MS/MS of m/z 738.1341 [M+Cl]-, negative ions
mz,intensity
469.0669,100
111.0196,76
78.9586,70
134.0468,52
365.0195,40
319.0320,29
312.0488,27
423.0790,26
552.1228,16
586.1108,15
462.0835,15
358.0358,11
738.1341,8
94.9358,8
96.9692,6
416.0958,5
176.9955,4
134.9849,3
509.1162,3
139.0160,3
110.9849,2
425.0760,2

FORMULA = C25H34N7O13PS
PRECURSOR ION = C25H34ClN7O13PS-
DIAGNOSTIC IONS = 134.0468 = deprotonated adenine, 96.9692 = dihydrogen phosphate, 78.9586 = metaphosphate
SMILES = COC1C(OP(=O)(OCC2OC(n3cnc4c(N)ncnc43)CC2O)SCOC(=O)OC(C)C)C(CO)OC1n1ccc(=O)[nH]c1=O
NAME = Inarigivir soproxil
INSTRUMENT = Orbitrap ID-X
COLLISION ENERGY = NCE 15/20/60 merged
